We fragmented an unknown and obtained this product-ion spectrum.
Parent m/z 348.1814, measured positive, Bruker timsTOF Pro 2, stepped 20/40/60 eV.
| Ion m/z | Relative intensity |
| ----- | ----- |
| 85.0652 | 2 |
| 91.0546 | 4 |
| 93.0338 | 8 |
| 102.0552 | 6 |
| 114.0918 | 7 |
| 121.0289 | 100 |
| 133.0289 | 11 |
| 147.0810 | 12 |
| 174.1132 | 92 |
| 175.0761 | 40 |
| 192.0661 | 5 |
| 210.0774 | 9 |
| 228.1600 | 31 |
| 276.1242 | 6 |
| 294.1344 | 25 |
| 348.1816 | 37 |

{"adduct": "[M+H]+", "formula": "C19H25NO5", "groups": "carboxylic acid, amide, benzene ring", "name": "3-{1-[2-(cyclopropylmethoxy)phenyl]-N-(oxan-4-yl)formamido}propanoic acid", "smiles": "O=C(O)CCN(C(=O)c1ccccc1OCC1CC1)C1CCOCC1"}
